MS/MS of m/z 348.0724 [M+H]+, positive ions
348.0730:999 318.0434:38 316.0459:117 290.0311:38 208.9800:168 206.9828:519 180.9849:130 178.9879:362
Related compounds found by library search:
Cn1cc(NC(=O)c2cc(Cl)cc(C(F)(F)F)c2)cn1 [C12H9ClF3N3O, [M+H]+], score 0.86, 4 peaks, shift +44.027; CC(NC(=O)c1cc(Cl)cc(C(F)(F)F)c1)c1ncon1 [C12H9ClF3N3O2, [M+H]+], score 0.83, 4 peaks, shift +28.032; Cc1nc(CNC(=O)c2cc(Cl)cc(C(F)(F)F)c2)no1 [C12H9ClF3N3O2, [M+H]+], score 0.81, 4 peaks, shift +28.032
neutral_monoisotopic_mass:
347.0648
State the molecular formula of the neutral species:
C14H13ClF3N3O2
Determine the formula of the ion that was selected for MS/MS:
C14H14ClF3N3O2+
Note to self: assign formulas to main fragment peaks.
316.0459 C13H10ClF3N3O+; 290.0311 C11H8ClF3N3O+; 206.9828 C8H3ClF3O+; 178.9879 C7H3ClF3+
Which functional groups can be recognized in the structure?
amide; methoxy; benzene ring; pyrazole; trifluoromethyl; aryl chloride
Elucidated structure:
COCCn1cc(NC(=O)c2cc(Cl)cc(C(F)(F)F)c2)cn1
Which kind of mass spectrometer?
Bruker timsTOF Pro 2
Energy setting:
stepped 20/40/60 eV
Collision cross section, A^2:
184.0
